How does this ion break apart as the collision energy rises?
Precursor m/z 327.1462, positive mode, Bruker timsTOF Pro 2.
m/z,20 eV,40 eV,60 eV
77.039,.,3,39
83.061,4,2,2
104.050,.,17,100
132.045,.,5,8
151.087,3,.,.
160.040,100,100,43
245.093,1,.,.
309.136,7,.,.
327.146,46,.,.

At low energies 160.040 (C9H6NO2+) dominates the spectrum; 104.050 (C7H6N+) does so at high energies.
- What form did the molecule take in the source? [M+H]+
- Which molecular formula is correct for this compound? C17H18N4O3
- What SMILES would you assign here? Cc1cnn(C2C(O)CC2NC(=O)c2ccc3nc(C)oc3c2)c1
- Give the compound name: N-[(1S,2R,3R)-3-hydroxy-2-(4-methyl-1H-pyrazol-1-yl)cyclobutyl]-2-methyl-1,3-benzoxazole-6-carboxamide
